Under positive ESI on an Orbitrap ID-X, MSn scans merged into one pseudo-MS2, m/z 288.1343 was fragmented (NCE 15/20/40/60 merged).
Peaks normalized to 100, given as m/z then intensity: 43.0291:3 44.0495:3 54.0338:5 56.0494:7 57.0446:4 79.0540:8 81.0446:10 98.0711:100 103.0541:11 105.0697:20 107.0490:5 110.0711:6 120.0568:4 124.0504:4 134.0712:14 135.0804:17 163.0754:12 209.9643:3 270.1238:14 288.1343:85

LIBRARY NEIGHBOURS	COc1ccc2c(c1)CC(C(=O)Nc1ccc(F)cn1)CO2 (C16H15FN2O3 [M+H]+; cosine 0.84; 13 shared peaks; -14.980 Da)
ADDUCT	[M+H]+
NEUTRAL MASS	287.1270
CANDIDATE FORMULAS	C15H17N3O3 (+0.1 ppm), C13H19F2N3S (+0.9 ppm), C8H23ClN5O2P (-2.7 ppm), C9H23Cl2N5O (-3.3 ppm), C10H17F4N3O2 (+4.6 ppm); 13 CHNOPSFCl formulas within 5 ppm
FORMULA	C15H17N3O3
FRAGMENTS	270.1238 C15H16N3O2+; 163.0754 C10H11O2+; 135.0804 C9H11O+; 134.0712 C7H8N3+; 105.0697 C8H9+; 103.0541 C8H7+; 98.0711 C4H8N3+; 81.0446 C4H5N2+
NEUTRAL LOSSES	H2O (water) to 270.1238
SMILES	COc1ccc2c(c1)CC(C(=O)Nc1cc(C)[nH]n1)CO2
